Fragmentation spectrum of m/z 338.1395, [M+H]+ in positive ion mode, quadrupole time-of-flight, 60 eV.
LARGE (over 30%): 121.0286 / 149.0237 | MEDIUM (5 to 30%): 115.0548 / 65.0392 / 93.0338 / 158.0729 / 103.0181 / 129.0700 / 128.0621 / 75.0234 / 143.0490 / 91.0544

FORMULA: C20H19NO4
SMILES: COc1ccc2c(c1)C1(CC1)CN(C(=O)c1ccc(C(=O)O)cc1)C2
